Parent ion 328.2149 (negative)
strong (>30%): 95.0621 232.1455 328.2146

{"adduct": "[M-H]-", "formula": "C18H27N5O", "fragments": "232.1455 C13H18N3O-, 95.0621 C5H7N2-", "smiles": "CCCc1cc(C(=O)N2CCCCC2Cn2nc(C)cc2C)[nH]n1", "instrument": "Bruker timsTOF Pro 2", "collision_energy": "stepped 20/40/60 eV", "ccs": "187.4"}
